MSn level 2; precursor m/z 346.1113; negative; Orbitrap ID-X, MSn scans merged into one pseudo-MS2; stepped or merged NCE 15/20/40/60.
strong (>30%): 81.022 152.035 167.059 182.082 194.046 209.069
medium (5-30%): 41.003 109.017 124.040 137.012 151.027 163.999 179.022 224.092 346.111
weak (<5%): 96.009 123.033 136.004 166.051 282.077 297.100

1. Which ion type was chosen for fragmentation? [M-H]-
2. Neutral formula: C18H21NO4S
3. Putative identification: 2-(benzylsulfanyl)-N-(3,4,5-trimethoxyphenyl)acetamide
4. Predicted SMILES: COc1cc(NC(=O)CSCc2ccccc2)cc(OC)c1OC
